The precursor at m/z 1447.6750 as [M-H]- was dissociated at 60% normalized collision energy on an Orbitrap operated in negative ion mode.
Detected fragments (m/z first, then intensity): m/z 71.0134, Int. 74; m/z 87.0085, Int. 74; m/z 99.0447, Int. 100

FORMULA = C69H108O32
CLASS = Lipids and lipid-like molecules > Prenol lipids > Terpene glycosides
GROUPS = carboxylic acid, ester, alcohol, glycoside
SMILES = CC=C(C)C(=O)OC1C(OC(=O)C(C)=CC)C23C(O)CC4(C)C5(C)CCC6C(C)(C)C(OC7OC(C(=O)O)C(O)C(OC8OC(CO)C(O)C(O)C8OC8OC(C)C(O)C(O)C8OC8OCC(O)C(O)C8O)C7OC7OC(CO)C(O)C(O)C7O)CCC6(C)C5CCC4(OC2O)C3CC1(C)C
